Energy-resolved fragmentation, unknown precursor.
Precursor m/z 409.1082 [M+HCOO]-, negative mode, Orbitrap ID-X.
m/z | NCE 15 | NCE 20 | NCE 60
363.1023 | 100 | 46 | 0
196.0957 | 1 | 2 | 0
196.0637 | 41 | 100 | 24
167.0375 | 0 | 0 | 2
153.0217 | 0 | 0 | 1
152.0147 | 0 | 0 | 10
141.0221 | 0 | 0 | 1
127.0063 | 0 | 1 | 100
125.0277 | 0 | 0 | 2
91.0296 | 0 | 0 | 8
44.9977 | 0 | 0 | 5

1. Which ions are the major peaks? 363.1023 C17H17ClFN4O2-
2. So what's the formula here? C17H18ClFN4O2
3. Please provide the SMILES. O(C)c1ccc(NC(=O)N2CCN(c3ccncc3Cl)CC2)cc1F
